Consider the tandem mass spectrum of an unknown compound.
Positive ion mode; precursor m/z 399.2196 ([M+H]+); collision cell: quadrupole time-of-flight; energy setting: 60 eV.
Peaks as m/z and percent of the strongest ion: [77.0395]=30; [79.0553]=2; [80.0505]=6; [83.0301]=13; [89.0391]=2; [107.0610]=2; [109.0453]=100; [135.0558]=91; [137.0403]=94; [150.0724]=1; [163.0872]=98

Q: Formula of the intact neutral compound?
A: C22H27FN4O2
Q: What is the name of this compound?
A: N-[1-(5-cyclopropyl-1-ethyl-1H-pyrazole-3-carbonyl)pyrrolidin-3-yl]-4-fluoro-N,2-dimethylbenzamide
Q: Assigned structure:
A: CCn1nc(C(=O)N2CCC(N(C)C(=O)c3ccc(F)cc3C)C2)cc1C1CC1
